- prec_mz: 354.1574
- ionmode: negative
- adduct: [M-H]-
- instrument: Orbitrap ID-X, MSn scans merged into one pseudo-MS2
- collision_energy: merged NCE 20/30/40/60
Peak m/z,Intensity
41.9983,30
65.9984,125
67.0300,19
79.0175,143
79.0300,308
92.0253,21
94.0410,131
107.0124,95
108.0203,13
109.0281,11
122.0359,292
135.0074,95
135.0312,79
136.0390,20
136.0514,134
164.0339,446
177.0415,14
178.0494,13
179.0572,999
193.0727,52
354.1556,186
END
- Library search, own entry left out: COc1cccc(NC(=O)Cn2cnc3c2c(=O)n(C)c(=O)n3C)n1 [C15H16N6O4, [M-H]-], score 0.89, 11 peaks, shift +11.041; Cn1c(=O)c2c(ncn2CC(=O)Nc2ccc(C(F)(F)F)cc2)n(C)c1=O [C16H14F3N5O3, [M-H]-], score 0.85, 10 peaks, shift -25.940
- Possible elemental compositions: C18H21N5O3 (+0.7 ppm), C13H24F3N5OS (-1.9 ppm), C18H29NO2S2 (+2.0 ppm), C12H27Cl2N7O (-2.1 ppm); 23 CHNOPSFCl formulas within 5 ppm
- Determine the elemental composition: C18H21N5O3
- Fragment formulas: 193.0727 C8H9N4O2-, 179.0572 C7H7N4O2-, 164.0339 C6H4N4O2-, 135.0312 C5H3N4O-, 41.9983 CNO-
- Class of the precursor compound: Purines and purine derivatives
- Please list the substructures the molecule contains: amide, benzene ring, imidazole, pyrimidine
- What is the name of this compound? 7H-Purine-7-acetamide, 1,2,3,6-tetrahydro-1,3-dimethyl-N-[4-(1-methylethyl)phenyl]-2,6-dioxo-
- What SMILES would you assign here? CC(C)c1ccc(NC(=O)Cn2cnc3c2c(=O)n(C)c(=O)n3C)cc1
